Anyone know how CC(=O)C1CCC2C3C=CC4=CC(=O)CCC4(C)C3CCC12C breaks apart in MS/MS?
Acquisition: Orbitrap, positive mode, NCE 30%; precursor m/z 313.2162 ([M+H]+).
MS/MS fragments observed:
43.0177 (34, C2H3O+), 85.0643 (67, C5H9O+), 95.0851 (29, C7H11+), 97.0644 (45, C6H9O+), 159.1164 (45, C12H15+), 161.0957 (30, C11H13O+), 163.1114 (28, C11H15O+), 171.1165 (39, C13H15+), 173.0958 (45, C12H13O+), 175.1115 (43, C12H15O+), 177.1270 (27, C12H17O+), 197.1321 (27, C15H17+), 199.1116 (32, C14H15O+), 211.1480 (44, C16H19+), 229.1587 (38, C16H21O+), 237.1636 (27, C18H21+), 253.1951 (49, C19H25+), 255.1744 (37, C18H23O+), 295.2060 (87, C21H27O+), 313.2166 (100, C21H29O2+)
